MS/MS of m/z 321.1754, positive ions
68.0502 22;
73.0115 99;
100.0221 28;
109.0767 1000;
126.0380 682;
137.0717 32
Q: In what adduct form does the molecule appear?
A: [M+H]+
Q: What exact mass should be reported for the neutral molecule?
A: 320.1671
Q: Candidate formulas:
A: C16H24N4OS (+3.3 ppm), C13H28N4OS2 (-7.3 ppm), C9H21FN10S (+8.1 ppm), C8H23ClF2N8O (+9.3 ppm); 27 CHNOPSFCl formulas within 10 ppm
Q: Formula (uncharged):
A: C16H24N4OS
Q: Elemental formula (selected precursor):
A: C16H25N4OS+
Q: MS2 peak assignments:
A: 137.0717 C7H9N2O+; 126.0380 C6H8NS+; 109.0767 C6H9N2+
Q: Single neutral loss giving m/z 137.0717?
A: C9H16N2S
Q: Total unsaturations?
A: 7
Q: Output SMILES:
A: Cc1csc(C(C)NC(=O)Cc2c(C)nn(C(C)C)c2C)n1
Q: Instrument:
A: Bruker timsTOF Pro 2
Q: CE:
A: 60 eV
Q: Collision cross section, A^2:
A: 185.7
